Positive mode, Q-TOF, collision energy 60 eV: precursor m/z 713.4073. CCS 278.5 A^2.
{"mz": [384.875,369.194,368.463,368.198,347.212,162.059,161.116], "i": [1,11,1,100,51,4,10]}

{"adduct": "[2M+Na]+", "formula": "C16H31N3O3S", "smiles": "CC(C)CN1CCC(NC(=O)CN(C)C2CCS(=O)(=O)C2)CC1"}
